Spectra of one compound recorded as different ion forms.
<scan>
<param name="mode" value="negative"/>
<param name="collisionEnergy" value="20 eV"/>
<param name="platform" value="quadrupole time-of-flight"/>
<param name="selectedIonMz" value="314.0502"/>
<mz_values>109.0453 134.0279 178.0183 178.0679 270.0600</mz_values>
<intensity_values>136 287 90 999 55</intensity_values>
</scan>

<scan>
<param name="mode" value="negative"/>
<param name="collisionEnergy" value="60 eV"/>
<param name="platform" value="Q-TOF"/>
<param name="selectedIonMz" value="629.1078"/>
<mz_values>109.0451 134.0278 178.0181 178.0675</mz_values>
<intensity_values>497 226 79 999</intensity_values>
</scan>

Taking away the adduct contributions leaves 315.0575 from 314.0502 as [M-H]-; 315.0575 from 629.1078 as [2M-H]-.
Question: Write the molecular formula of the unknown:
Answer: C13H14FNO5S
Question: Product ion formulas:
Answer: from the [M-H]- precursor, 270.0600 C12H13FNO3S-, 178.0679 C10H9FNO-, 178.0183 C5H8NO4S-, 134.0279 C4H8NO2S-, 109.0453 C7H6F-
Question: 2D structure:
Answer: O=C(O)C1CS(=O)(=O)CCN1C(=O)Cc1ccc(F)cc1
Question: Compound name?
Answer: 4-[2-(4-fluorophenyl)acetyl]-1,1-dioxo-1lambda6-thiomorpholine-3-carboxylic acid
